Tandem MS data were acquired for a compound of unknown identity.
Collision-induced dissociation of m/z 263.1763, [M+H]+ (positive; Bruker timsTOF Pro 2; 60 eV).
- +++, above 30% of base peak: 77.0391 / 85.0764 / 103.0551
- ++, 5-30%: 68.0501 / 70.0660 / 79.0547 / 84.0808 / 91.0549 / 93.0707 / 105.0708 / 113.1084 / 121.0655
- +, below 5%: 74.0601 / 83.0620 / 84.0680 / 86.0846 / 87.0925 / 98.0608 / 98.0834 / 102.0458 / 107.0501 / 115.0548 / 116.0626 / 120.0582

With [M+H]+ as the ion type, we get M = 263.1763 - 1.0073 = 262.1690.
8 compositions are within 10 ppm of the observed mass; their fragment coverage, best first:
C15H22N2O2 +3.4 ppm, 95%
C8H19FN8O +9.3 ppm, 33%
C8H22N8S +0.8 ppm, 31%
C12H23FN2O3 -0.9 ppm, 22%
C12H26N2O2S -9.4 ppm, 22%
Note: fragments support C15H22N2O2 best. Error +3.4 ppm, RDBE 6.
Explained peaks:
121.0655 C8H9O+, loss of C7H14N2O
105.0708 C8H9+, loss of C7H14N2O2
103.0551 C8H7+, loss of C7H16N2O2
93.0707 C7H9+, loss of C8H14N2O2
91.0549 C7H7+, loss of C8H16N2O2; benzyl/tropylium
85.0764 C4H9N2+, loss of C11H14O2
79.0547 C6H7+, loss of C9H16N2O2
77.0391 C6H5+, loss of C9H18N2O2; phenyl
68.0501 C4H6N+, loss of C11H17NO2
Substructures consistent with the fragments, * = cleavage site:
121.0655 *Oc1ccccc1CC
105.0708 *c1ccccc1CC
103.0551 *c1ccccc1CC
93.0707 *Cc1ccccc1*
Top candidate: 2-(2-ethylphenoxy)-1-(piperazin-1-yl)propan-1-one, C15H22N2O2, SMILES CCc1ccccc1OC(C)C(=O)N1CCNCC1
